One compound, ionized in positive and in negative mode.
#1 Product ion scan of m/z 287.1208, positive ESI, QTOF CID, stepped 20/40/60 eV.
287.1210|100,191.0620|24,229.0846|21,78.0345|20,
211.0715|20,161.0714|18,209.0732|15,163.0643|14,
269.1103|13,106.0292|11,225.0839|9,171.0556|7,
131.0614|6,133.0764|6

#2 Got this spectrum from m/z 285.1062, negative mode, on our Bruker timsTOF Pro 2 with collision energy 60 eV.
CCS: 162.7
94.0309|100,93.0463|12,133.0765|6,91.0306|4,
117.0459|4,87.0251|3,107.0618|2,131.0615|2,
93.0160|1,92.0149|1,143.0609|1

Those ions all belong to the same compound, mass 286.1135 from 287.1208 as [M+H]+, 286.1135 from 285.1062 as [M-H]-.
1. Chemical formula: C13H16F2N2O3
2. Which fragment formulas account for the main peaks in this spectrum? from the [M+H]+ precursor, 269.1103 C13H15F2N2O2+, 225.0839 C11H11F2N2O+, 191.0620 C10H8FN2O+, 161.0714 C9H9N2O+, 106.0292 C6H4NO+
3. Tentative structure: CC1CN(c2ncccc2C(=O)O)CC(C)(C(F)F)O1
